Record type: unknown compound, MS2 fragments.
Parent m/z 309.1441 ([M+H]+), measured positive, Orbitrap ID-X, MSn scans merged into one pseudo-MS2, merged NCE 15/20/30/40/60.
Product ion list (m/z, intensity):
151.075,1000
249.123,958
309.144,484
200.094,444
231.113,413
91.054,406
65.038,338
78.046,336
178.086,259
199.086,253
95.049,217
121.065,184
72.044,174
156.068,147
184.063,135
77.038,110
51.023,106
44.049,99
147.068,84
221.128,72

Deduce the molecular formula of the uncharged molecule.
C15H20N2O5
Assigned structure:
COc1cc(CN2CCNC(=O)C2CC(=O)O)cc(OC)c1
